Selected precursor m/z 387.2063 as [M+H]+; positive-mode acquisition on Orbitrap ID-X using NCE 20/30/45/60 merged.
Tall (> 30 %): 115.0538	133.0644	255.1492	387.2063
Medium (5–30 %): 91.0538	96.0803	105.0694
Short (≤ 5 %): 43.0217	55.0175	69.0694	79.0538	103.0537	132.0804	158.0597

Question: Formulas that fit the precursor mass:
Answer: C17H36ClO5P (+0.3 ppm), C25H26N2O2 (-1.0 ppm), C17H28ClFN6O (-1.8 ppm), C14H29ClF2N6O2 (-4.8 ppm); 38 CHNOPSFCl formulas within 5 ppm
Question: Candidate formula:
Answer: C25H26N2O2
Question: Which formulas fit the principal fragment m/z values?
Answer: 255.1492 C16H19N2O+, 133.0644 C9H9O+, 115.0538 C9H7+
Question: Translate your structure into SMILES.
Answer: CCC(CC)(C1=NC2c3ccccc3CC2O1)C1=NC2c3ccccc3CC2O1
